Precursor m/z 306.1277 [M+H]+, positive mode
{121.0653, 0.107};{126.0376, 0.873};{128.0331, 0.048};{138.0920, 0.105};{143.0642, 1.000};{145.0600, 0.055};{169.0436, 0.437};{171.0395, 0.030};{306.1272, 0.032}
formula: C15H19N3O2S
fragments: 169.0436 C7H9N2OS+, 143.0642 C6H11N2S+, 126.0376 C6H8NS+
groups: phenol, urea, benzene ring, thiazole
smiles: CCc1cnc(CNC(=O)NCCc2ccc(O)cc2)s1
instrument: Bruker timsTOF Pro 2
collision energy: 20 eV
ccs: 164.1
